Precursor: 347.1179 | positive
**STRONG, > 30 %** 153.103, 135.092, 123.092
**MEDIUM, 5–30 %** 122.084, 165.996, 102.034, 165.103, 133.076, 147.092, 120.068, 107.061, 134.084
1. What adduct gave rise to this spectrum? [M+H]+
2. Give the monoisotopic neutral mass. 346.1100
3. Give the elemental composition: C16H18N4O3S
4. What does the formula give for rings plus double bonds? 10
5. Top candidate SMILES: Cn1ccnc1C1OCCC1CNS(=O)(=O)c1cccc(C#N)c1
6. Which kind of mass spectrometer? Bruker timsTOF Pro 2
7. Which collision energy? 40 eV
8. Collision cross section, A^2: 180.7
